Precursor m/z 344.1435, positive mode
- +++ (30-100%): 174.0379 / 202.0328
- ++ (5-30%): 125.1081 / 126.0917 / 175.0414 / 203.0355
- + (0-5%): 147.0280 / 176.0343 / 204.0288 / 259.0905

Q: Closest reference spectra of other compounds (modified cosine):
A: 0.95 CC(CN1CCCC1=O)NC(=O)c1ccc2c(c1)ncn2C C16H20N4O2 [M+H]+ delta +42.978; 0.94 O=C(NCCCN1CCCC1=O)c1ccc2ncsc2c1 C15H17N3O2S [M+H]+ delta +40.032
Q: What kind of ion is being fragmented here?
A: [M+H]+
Q: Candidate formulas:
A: C16H15F2N7 (+1.5 ppm), C9H23FN7O2PS (+1.9 ppm), C18H21N3O2S (+2.3 ppm); 60 CHNOPSFCl formulas within 10 ppm
Q: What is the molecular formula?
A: C18H21N3O2S
Q: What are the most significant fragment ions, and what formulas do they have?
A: 202.0328 C11H8NOS+, 174.0379 C10H8NS+, 126.0917 C7H12NO+, 125.1081 C7H13N2+
Q: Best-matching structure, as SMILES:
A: Cc1csc(-c2ccc(C(=O)NC(C)CN3CCCC3=O)cc2)n1
Q: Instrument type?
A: Bruker timsTOF Pro 2
Q: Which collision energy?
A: 40 eV
Q: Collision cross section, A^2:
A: 189.7
